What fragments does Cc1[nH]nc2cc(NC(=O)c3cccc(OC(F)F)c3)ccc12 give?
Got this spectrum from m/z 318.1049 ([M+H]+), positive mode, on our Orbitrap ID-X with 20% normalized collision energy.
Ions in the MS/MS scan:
  171.025; 22 "C8H5F2O2+"
  209.071; 73
  222.092; 21
  233.071; 56 "C15H9N2O+"
  250.097; 115 "C15H12N3O+"
  298.099; 79 "C16H13FN3O2+"
  318.105; 1000 "C16H14F2N3O2+"
